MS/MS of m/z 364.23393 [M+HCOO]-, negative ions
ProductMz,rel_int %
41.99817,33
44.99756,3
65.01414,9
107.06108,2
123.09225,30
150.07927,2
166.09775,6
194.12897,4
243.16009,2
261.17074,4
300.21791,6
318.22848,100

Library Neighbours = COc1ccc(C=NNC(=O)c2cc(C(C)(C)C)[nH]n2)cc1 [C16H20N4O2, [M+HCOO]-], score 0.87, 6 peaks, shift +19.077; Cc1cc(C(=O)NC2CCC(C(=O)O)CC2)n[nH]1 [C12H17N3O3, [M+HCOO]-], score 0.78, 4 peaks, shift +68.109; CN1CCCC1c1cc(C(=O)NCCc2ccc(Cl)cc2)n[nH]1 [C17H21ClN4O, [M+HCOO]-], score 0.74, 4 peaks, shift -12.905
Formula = C17H29N5O
Precursor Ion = C18H30N5O3-
Neutral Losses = CH2O2 (formic acid from the adduct) to 318.22848
Diagnostic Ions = 41.99817 = cyanate
Smiles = CC1(C)CC(=NNC(=O)c2cc(C(C)(C)C)[nH]n2)CC(C)(C)N1
Instrument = Orbitrap ID-X, MSn scans merged into one pseudo-MS2
Collision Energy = merged NCE 15/20/40/60
